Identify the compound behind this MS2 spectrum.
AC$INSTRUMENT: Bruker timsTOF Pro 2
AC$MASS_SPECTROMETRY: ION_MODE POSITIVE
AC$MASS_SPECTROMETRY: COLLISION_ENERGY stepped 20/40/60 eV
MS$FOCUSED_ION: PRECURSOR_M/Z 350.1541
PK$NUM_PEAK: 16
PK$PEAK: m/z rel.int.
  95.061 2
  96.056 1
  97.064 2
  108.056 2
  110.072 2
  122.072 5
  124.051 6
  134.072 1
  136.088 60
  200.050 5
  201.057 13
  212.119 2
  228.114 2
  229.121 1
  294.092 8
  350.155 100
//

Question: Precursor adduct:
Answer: [M+H]+
Question: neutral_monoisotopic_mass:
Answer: 349.1460
Question: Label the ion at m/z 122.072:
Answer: C6H8N3+
Question: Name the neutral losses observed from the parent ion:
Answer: C4H8 (butene) to 294.092
Question: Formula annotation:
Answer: C17H23N3O3S
Question: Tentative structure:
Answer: CC(C)(C)c1ccc(OCc2nnc3n2CCS(=O)(=O)CC3)cc1
